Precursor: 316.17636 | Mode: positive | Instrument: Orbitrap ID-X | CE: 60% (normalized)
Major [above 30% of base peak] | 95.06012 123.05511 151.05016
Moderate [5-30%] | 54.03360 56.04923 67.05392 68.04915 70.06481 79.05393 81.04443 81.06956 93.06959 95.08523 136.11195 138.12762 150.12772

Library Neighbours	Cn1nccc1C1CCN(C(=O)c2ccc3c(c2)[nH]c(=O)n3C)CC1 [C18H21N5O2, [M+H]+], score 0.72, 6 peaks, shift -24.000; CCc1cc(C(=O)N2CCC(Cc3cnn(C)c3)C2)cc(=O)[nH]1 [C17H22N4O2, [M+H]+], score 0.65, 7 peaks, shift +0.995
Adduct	[M+H]+
Formula	C16H21N5O2
Diagnostic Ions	70.06481 = pyrrolinium (proline/pyrrolidine immonium)
Smiles	Cc1cn2nnc(C(=O)N3CCCC3C3CCCC3)c2c(=O)[nH]1
